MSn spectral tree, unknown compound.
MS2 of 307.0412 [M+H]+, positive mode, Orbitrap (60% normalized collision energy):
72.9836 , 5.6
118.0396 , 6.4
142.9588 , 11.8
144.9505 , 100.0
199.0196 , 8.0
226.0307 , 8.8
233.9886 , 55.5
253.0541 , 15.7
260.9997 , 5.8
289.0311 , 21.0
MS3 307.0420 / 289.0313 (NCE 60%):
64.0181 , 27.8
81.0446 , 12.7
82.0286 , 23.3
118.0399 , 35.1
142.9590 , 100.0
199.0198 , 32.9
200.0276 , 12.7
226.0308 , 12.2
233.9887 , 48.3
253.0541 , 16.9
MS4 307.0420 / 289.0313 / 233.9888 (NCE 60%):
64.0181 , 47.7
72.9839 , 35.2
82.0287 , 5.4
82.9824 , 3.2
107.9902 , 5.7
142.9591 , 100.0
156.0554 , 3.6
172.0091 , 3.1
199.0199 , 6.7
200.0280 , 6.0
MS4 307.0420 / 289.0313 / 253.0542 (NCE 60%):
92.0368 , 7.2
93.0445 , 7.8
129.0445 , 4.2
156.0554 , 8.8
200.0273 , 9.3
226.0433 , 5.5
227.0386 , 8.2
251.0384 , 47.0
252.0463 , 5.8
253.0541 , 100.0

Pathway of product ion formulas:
C13H12ClN4OS+, minus H2O gives C13H10ClN4S+, minus C3H5N gives C10H5ClN3S+
C13H12ClN4OS+, minus H2O gives C13H10ClN4S+, minus ClH gives C13H9N4S+
Formula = C13H11ClN4OS
Name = 5-CHLORO-N-{2-ETHYL-[1,2,4]TRIAZOLO[1,5-A]PYRIDIN-8-YL}THIOPHENE-2-CARBOXAMIDE
Smiles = c1(NC(=O)c2ccc(Cl)s2)cccn2nc(CC)nc12
